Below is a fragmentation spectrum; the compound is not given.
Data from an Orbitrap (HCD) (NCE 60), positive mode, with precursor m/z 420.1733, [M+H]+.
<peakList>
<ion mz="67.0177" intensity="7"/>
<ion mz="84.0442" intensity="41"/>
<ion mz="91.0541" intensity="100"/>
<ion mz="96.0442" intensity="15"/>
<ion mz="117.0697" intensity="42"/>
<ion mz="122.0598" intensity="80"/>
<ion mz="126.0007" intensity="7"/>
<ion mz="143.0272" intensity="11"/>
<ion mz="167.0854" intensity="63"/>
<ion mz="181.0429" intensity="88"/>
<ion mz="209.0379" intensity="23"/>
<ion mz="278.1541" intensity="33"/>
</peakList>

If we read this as [M+H]+, the neutral should be 420.1733 - 1.0073 = 419.1660 Da.
Exam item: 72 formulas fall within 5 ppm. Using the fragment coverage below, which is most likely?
C14H23F2N9O2S -0.8 ppm, 100%
C16H21N9O5 -1.3 ppm, 90%
C24H25N3O2S -1.7 ppm, 100%
C17H22FN9OS +2.0 ppm, 96%
C15H27FN7O2PS -2.0 ppm, 100%
Tied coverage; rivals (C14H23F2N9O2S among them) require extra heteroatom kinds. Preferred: C24H25N3O2S, -1.7 ppm, RDBE 14.
Here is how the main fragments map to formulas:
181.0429 C8H9N2OS+, loss of C16H17NO
167.0854 C13H11+, loss of C11H15N3O2S
117.0697 C9H9+, loss of C15H17N3O2S
91.0541 C7H7+, loss of C17H19N3O2S; benzyl/tropylium
84.0442 C4H6NO+, loss of C20H20N2OS
Verdict: Cc1cnc2n(c1=O)C(CC(=O)NCCC(c1ccccc1)c1ccccc1)CS2 (formula C24H25N3O2S).
